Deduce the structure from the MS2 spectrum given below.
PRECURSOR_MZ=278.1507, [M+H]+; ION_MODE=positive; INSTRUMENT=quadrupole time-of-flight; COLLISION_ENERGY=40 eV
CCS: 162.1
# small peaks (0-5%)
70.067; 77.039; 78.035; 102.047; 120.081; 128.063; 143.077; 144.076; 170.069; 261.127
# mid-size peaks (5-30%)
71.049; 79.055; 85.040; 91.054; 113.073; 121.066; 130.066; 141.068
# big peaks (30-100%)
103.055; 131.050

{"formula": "C14H19N3O3", "smiles": "NC(=O)N1CCC(NC(=O)C(O)Cc2ccccc2)C1"}
